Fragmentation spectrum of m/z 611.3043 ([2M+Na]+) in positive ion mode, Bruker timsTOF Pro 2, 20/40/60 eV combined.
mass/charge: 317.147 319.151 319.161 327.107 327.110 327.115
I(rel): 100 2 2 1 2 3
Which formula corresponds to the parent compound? C15H22N2O4
Fragment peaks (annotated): 317.147 C15H22N2NaO4+
